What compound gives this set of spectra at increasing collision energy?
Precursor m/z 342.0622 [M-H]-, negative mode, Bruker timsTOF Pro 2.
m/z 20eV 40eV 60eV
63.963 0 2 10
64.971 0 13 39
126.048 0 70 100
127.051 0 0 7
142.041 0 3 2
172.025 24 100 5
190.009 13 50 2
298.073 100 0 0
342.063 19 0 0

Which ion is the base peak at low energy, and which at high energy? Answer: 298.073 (C14H14F2NO2S-) and 126.048 (C10H6-), respectively.
- Molecular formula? C15H15F2NO4S
- Connectivity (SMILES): CCN(CC(F)F)S(=O)(=O)c1cccc2c(C(=O)O)cccc12
- Which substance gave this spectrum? 5-[(2,2-difluoroethyl)(ethyl)sulfamoyl]naphthalene-1-carboxylic acid
